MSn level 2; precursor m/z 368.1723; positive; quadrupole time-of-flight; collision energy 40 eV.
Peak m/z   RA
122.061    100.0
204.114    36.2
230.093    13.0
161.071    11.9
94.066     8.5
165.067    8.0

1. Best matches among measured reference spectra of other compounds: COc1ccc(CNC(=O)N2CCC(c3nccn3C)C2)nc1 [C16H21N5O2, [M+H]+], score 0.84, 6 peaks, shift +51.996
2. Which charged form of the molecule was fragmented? [M+H]+
3. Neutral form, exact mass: 367.1644
4. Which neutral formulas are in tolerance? C19H21N5O3 (+1.6 ppm), C15H27ClFN3O4 (-6.5 ppm), C14H19F2N9O (-8.3 ppm), C19H26FNO3S (+8.9 ppm); 56 CHNOPSFCl formulas within 10 ppm
5. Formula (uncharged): C19H21N5O3
6. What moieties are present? methoxy, urea, benzene ring, pyridine, piperazine
7. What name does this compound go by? 4-(1,3-benzoxazol-2-yl)-N-[(6-methoxypyridin-3-yl)methyl]piperazine-1-carboxamide
8. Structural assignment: COc1ccc(CNC(=O)N2CCN(c3nc4ccccc4o3)CC2)cn1
